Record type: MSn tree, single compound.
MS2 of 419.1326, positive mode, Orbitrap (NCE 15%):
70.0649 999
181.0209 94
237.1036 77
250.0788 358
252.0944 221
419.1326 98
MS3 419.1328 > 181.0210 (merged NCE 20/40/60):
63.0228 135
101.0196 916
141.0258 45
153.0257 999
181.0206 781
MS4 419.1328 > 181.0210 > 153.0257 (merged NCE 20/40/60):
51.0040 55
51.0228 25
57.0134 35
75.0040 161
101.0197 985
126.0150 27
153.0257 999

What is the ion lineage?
C20H18F3N4O3+ -(C12H15FN2O2)-> C8H3F2N2O+ -(CO)-> C7H3F2N2+
ADDUCT	[M+H]+
FORMULA	C20H17F3N4O3
SMILES	COc1ccc(NC(=O)N2CCCC2c2nc(-c3ccc(F)cc3F)no2)cc1F
